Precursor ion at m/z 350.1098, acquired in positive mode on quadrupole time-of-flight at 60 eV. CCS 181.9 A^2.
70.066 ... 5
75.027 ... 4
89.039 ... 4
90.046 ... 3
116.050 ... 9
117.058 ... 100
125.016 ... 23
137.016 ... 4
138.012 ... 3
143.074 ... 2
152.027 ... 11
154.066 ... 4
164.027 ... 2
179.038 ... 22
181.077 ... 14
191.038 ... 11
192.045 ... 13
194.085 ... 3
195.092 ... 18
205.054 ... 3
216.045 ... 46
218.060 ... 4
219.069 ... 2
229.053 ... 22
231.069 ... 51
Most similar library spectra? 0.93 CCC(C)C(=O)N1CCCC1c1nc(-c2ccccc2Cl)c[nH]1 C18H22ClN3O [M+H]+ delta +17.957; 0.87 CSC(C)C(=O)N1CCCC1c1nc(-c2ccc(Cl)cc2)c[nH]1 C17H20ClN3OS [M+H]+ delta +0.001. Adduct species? [M+H]+. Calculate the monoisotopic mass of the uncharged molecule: 349.1016. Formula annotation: C17H20ClN3OS. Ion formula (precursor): C17H21ClN3OS+. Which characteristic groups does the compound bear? amide, thioether, benzene ring, pyrrolidine, imidazole, aryl chloride. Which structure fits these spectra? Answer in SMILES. C1CCC(c2nc(-c3ccccc3Cl)c[nH]2)N1C(=O)C(C)SC.
